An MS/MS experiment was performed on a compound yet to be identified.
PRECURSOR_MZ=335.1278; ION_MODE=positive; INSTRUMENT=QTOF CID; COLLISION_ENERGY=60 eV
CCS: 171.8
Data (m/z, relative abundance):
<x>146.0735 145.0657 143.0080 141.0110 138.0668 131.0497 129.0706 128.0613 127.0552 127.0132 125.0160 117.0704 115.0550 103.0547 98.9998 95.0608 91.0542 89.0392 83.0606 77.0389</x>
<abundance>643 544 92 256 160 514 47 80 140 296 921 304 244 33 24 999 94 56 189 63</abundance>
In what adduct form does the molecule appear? [M+H]+. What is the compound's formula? C16H19ClN4O2. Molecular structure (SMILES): Cn1cc(CNC(=O)NC2CCCOc3cc(Cl)ccc32)cn1.
